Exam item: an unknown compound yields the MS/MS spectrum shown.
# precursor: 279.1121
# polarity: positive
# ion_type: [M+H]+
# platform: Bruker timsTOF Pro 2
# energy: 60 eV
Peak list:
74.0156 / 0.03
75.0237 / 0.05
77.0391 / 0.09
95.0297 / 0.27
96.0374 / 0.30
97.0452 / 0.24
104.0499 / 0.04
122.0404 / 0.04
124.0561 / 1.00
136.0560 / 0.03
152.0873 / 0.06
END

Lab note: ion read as [M+H]+, so M = 279.1121 - 1.0073 = 278.1048 Da.
Taking C12H14F4N2O from the 28 candidates at 10 ppm (+2.1 ppm error, RDBE 5).
Given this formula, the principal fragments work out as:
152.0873 C9H11FN+, loss of C3H4F3NO
124.0561 C7H7FN+, loss of C5H8F3NO
104.0499 C7H6N+, loss of C5H9F4NO
97.0452 C6H6F+, loss of C6H9F3N2O
96.0374 C6H5F+, loss of C6H10F3N2O
95.0297 C6H4F+, loss of C6H11F3N2O
77.0391 C6H5+, loss of C6H10F4N2O; phenyl
Structural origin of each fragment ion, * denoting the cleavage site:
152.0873 *CN(CC)c1cccc(F)c1
97.0452 *c1cccc(F)c1
96.0374 *c1cccc(F)c1
95.0297 *c1cccc(F)c1
The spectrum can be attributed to 2-[ethyl(3-fluorophenyl)amino]-N-(2,2,2-trifluoroethyl)acetamide, C12H14F4N2O, CCN(CC(=O)NCC(F)(F)F)c1cccc(F)c1.
Be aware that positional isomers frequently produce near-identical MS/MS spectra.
